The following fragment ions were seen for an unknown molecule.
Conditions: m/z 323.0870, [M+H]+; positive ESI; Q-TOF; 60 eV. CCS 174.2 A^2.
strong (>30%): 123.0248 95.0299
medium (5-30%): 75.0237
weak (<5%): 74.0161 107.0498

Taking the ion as [M+H]+, the neutral mass is 323.0870 - 1.0073 = 322.0797 Da.
Of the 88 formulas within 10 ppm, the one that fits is C15H15FN2O3S (+3.0 ppm, RDBE 9).
Fragment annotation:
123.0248 C7H4FO+, loss of C8H12N2O2S
95.0299 C6H4F+, loss of C9H12N2O3S
Proposed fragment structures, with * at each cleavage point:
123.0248 *C(=O)c1ccccc1F
95.0299 *c1ccccc1F
Taken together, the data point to CS(=O)(=O)NCc1ccc(NC(=O)c2ccccc2F)cc1 (C15H15FN2O3S).
